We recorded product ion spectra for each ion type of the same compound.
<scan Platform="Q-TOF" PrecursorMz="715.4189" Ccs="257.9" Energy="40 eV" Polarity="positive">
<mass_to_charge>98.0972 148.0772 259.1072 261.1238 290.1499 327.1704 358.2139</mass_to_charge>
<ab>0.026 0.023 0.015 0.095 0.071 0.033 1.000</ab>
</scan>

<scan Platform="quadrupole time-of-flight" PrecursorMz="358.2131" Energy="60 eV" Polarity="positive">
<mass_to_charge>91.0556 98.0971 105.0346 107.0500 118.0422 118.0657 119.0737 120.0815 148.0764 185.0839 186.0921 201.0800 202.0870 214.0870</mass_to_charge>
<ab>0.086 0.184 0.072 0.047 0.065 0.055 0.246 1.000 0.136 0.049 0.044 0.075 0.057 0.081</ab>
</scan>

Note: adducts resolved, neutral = 357.2058 from 715.4189 as [2M+H]+; 357.2058 from 358.2131 as [M+H]+.
Formula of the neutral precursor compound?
C20H27N3O3
Assigned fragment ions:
from the [2M+H]+ precursor, 358.2139 C20H28N3O3+; 327.1704 C19H23N2O3+; 290.1499 C15H20N3O3+; 261.1238 C14H17N2O3+
What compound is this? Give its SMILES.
CNC(=O)c1ccc(CN(C)C(=O)C2CC(=O)N(C3CCCC3)C2)cc1
Proper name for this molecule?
1-cyclopentyl-N-methyl-N-{[4-(methylcarbamoyl)phenyl]methyl}-5-oxopyrrolidine-3-carboxamide
